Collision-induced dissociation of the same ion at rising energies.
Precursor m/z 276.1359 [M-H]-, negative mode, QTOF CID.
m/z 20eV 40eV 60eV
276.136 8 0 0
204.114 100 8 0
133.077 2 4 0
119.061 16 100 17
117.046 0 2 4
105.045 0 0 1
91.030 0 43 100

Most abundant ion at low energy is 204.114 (C11H14N3O-); at high energy it is 91.030 (C5H3N2-).
{"fragments": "204.114 C11H14N3O-; 119.061 C7H7N2-; 91.030 C5H3N2-", "formula": "C14H19N3O3", "smiles": "CC(C)N(CCC(=O)O)C(=O)c1ccnc(C2CC2)n1"}
